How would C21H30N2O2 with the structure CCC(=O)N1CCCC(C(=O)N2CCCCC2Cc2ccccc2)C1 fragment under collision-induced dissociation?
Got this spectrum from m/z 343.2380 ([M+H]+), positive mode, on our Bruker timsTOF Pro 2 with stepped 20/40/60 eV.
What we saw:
84.0814 287 C5H10N+
91.0548 39 C7H7+
112.0763 442 C6H10NO+
117.0705 30 C9H9+
140.1078 135 C8H14NO+
168.1025 221 C9H14NO2+
176.1442 216 C12H18N+
287.2129 47 C18H27N2O+
325.2282 22 C21H29N2O+
343.2388 999 C21H31N2O2+
CCS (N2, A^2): 178.4
